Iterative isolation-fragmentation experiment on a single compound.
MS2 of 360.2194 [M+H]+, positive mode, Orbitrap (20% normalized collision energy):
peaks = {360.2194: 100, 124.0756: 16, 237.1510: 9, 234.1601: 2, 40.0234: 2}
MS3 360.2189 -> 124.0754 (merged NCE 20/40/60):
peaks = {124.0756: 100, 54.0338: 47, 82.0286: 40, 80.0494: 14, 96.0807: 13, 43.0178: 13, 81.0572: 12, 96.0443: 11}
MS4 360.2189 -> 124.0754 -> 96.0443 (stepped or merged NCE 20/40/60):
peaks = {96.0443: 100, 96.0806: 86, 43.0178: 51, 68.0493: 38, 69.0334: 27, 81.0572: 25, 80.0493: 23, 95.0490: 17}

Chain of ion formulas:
C19H27FN5O+ -(C12H17FN4)-> C7H10NO+ -(C2H4)-> C5H6NO+
Formula	C19H26FN5O
Smiles	CCc1ncnc(N2CC3CN(Cc4ncoc4C(C)C)CC3C2)c1F
